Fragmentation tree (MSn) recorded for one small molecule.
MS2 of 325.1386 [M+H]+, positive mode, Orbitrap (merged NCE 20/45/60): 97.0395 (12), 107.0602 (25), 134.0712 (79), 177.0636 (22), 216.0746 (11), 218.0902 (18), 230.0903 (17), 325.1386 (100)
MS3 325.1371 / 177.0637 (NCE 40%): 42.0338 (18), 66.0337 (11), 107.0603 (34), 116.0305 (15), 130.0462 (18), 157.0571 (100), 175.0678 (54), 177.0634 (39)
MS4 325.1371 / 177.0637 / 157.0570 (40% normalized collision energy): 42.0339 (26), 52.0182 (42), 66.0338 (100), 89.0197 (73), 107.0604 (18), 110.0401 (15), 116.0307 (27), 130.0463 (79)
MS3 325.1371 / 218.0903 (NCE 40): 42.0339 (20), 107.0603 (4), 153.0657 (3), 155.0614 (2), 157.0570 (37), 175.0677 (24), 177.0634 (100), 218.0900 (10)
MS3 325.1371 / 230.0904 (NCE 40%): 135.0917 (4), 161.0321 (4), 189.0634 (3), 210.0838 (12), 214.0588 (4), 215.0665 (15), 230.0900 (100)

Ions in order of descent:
C14H16F3N6+, minus C5H5N3 gives C9H11F3N3+
C14H16F3N6+, minus C4H5N3 gives C10H11F3N3+
Q: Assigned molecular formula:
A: C14H15F3N6
Q: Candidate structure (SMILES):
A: Cc1nc(N(C)C2CN(c3cnccn3)C2)cc(C(F)(F)F)n1
